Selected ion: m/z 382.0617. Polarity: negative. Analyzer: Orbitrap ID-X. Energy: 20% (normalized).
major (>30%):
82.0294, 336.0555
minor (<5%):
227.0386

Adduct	[M+HCOO]-
Candidate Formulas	C15H13ClFN3O3 (+1.6 ppm), C13H15ClF3N3S (+2.3 ppm), C13H18ClFNO4P (-3.3 ppm), C13H9F6N3O (-4.4 ppm), C15H16ClN3O2S (-5.0 ppm); 44 CHNOPSFCl formulas within 5 ppm
Formula	C15H13ClFN3O3
Precursor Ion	C16H14ClFN3O5-
Neutral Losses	CH2O2 (formic acid from the adduct) to 336.0555
Smiles	Cc1cc(C(=O)N2CC(C(=O)Nc3ccc(F)c(Cl)c3)C2)no1
